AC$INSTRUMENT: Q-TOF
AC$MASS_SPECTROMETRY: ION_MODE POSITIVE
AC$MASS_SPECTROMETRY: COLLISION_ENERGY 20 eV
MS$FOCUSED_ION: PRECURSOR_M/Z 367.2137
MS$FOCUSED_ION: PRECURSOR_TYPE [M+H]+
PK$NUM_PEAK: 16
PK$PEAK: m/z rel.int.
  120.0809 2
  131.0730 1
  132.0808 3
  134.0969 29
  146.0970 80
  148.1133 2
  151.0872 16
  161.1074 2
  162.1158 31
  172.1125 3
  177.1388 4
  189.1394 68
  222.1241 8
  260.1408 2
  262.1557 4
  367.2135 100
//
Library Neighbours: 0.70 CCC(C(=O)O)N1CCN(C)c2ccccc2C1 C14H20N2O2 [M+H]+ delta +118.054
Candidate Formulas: C21H26N4O2 (+2.3 ppm), C15H28F2N4O4 (-3.9 ppm), C16H24F2N8 (-7.6 ppm), C14H31FN6S2 (+7.8 ppm); 40 CHNOPSFCl formulas within 10 ppm
Formula: C21H26N4O2
Smiles: CNC(=O)c1cccc(NC(=O)C(C)N2CCN(C)c3ccccc3C2)c1
